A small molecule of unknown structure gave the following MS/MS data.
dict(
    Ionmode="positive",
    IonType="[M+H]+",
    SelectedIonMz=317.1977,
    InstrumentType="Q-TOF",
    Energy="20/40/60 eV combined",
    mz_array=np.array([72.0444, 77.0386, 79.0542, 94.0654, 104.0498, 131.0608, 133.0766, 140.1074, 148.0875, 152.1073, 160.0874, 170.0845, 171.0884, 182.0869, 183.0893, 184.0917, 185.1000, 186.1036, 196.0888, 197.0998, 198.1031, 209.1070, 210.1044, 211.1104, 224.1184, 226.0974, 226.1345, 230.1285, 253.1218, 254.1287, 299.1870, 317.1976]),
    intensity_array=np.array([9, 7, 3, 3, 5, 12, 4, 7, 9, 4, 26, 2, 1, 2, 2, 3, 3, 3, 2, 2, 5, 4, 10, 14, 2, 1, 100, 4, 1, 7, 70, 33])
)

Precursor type [M+H]+; M(neutral) = 317.1977 - 1.0073 = 316.1904 Da.
The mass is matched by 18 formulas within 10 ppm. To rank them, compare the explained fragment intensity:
C17H24N4O2 +1.6 ppm, 89%
C10H21FN10O +6.5 ppm, 85%
C15H29N2O3P -3.7 ppm, 78%
C8H26FN8O2P +1.2 ppm, 77%
Taking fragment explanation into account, C17H24N4O2 ranks highest (+1.6 ppm; RDBE 8).
Working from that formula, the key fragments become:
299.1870 C17H23N4O+, loss of water (H2O)
254.1287 C15H16N3O+, loss of C2H9NO
226.1345 C14H16N3+, loss of C3H9NO2
210.1044 C13H12N3+, loss of C4H13NO2
160.0874 C9H10N3+, loss of C8H15NO2
148.0875 C8H10N3+, loss of C9H15NO2
140.1074 C8H14NO+, loss of C9H11N3O
131.0608 C8H7N2+, loss of C9H18N2O2
72.0444 C3H6NO+, loss of C14H19N3O
Give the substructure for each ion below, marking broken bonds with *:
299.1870 *C1(CC(=O)N(C)C)CCCN(c2nc(C)cc(C)c2C#N)C1
254.1287 *C(=O)CC1(*)CCCN(c2nc(C)cc(C)c2C#N)C1
226.1345 *CC1(*)CCCN(c2nc(C)cc(C)c2C#N)C1
210.1044 *C1(*)CCCN(c2nc(C)cc(C)c2C#N)C1
Thus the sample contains 2-[1-(3-cyano-4,6-dimethylpyridin-2-yl)-3-hydroxypiperidin-3-yl]-N,N-dimethylacetamide (C17H24N4O2), drawn as Cc1cc(C)c(C#N)c(N2CCCC(O)(CC(=O)N(C)C)C2)n1.
